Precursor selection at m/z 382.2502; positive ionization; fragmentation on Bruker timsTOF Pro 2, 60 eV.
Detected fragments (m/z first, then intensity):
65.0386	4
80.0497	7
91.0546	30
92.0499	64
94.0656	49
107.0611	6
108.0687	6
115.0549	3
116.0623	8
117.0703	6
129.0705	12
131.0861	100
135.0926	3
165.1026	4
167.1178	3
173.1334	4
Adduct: [M+H]+
Formula: C23H31N3O2
Smiles: C(c1cccnc1)N(CCOC)C(=O)NC1CCCc2ccc(C(C)C)cc21
Name: 3-(2-methoxyethyl)-1-[(1R)-7-(propan-2-yl)-1,2,3,4-tetrahydronaphthalen-1-yl]-3-[(pyridin-3-yl)methyl]urea
